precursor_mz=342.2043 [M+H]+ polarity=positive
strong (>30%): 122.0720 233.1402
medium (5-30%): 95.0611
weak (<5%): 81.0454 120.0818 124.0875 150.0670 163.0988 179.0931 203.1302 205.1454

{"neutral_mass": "341.1964", "formula": "C17H23N7O", "fragments": "233.1402 C12H17N4O+, 122.0720 C6H8N3+, 95.0611 C5H7N2+", "smiles": "C1CC(Cn2cc(C3CC3)nn2)N(C(=O)c2cc(C)nc(NC)n2)C1", "instrument": "Bruker timsTOF Pro 2", "collision_energy": "40 eV", "ccs": "180.3"}
